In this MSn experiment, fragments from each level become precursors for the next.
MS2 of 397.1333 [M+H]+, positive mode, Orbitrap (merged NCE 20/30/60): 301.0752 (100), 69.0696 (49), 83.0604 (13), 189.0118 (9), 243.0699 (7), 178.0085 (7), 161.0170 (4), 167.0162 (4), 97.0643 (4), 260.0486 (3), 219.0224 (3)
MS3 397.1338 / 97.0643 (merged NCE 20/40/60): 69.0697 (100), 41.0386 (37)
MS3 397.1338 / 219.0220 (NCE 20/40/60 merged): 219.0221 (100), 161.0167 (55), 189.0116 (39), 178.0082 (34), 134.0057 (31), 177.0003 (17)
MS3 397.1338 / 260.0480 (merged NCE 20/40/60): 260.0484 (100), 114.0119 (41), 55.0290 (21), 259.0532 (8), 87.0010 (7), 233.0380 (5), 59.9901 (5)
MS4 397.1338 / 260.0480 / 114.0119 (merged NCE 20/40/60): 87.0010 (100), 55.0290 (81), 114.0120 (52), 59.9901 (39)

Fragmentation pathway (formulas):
C20H21N4O3S+, minus C14H12N4O2S gives C6H9O+
1. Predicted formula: C20H20N4O3S
2. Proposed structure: Cc1cc(NC(=O)C2CCCC2)n(-c2nc(-c3ccc4c(c3)OCO4)cs2)n1
